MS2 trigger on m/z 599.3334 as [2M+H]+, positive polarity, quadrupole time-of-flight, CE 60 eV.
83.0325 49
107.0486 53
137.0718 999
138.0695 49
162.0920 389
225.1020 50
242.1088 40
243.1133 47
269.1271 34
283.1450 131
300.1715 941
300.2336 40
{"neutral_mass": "299.1634", "formula": "C17H21N3O2", "fragments": "300.1715 C17H22N3O2+; 162.0920 C10H12NO+; 137.0718 C7H9N2O+", "groups": "amide; benzene ring; pyrazole", "smiles": "CCc1nn(C)cc1C(=O)N1CC(C)Oc2cc(C)ccc21"}
